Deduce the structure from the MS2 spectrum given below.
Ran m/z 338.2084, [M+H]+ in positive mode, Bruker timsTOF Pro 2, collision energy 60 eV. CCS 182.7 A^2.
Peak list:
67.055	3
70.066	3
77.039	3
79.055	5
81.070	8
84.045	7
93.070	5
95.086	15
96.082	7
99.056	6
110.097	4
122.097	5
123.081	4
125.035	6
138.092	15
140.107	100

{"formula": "C17H27N3O4", "smiles": "Cc1cc(NC(=O)N2CCCCC2CCC(=O)OC(C)(C)C)no1"}
